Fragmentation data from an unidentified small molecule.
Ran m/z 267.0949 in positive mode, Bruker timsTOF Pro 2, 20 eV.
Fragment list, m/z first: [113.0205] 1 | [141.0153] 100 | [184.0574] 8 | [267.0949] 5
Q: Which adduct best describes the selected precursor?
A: [M+H]+
Q: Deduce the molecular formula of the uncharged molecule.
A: C13H12F2N2O2
Q: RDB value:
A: 8
Q: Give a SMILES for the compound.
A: Cc1cc(CN(C)C(=O)c2cc(F)ccc2F)no1
